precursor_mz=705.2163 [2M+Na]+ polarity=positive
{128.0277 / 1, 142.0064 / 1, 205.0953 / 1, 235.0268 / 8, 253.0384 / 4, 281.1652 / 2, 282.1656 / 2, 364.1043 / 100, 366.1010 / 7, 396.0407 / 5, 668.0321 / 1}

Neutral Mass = 341.1142
Formula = C15H20ClN3O4
Smiles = c1c(Cl)cn(C)c1C(=O)N(C)CC(=O)N1CCC(C(=O)O)CC1
Instrument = Bruker timsTOF Pro 2
Collision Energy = 60 eV
Ccs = 242.7
